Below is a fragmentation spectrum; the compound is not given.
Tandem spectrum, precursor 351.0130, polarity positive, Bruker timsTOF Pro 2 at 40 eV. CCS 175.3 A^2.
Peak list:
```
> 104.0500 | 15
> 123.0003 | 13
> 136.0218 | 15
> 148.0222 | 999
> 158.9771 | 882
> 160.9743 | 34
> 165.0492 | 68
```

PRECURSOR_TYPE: [M+H]+. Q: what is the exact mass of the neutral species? 350.0047. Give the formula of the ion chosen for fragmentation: C16H13Cl2N2OS+. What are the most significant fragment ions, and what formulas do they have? 165.0492 C8H9N2S+; 148.0222 C8H6NS+. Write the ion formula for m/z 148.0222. C8H6NS+. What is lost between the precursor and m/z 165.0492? C8H4Cl2O. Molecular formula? C16H12Cl2N2OS. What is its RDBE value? 11. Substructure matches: amide; benzene ring; thiazole; aryl chloride. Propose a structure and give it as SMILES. O=C(Cc1c(Cl)cccc1Cl)NCc1nc2ccccc2s1. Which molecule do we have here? N-[(1,3-benzothiazol-2-yl)methyl]-2-(2,6-dichlorophenyl)acetamide.
